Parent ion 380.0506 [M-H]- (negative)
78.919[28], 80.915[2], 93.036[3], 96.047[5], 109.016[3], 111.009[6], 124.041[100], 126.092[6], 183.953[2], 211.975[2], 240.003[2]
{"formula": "C17H20BrNO4", "precursor_ion": "C17H19BrNO4-", "fragments": "126.092 C7H12NO-, 124.041 C6H6NO2-, 111.009 C5H3O3-, 96.047 C5H6NO-, 78.919 Br-", "groups": "carboxylic acid, amide, benzene ring, aryl bromide", "smiles": "c1cc2c(cc1Br)C(N(C)C(=O)CC1(C(=O)O)CCC1)CCO2", "instrument": "Bruker timsTOF Pro 2", "collision_energy": "60 eV", "ccs": "180.8"}
